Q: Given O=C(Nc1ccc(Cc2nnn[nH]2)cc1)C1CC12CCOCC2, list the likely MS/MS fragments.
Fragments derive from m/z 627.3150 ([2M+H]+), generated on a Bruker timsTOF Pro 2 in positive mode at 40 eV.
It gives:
strong (>30%): 93.0710 [C7H9+] 139.0760 [C8H11O2+] 314.1622 [C16H20N5O2+]
medium (5-30%): 91.0552 [C7H7+] 106.0659 [C7H8N+] 176.0939 [C8H10N5+] 244.1341 [C15H18NO2+]
weak (<5%): 77.0397 [C6H5+] 286.1560
CCS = 253.9
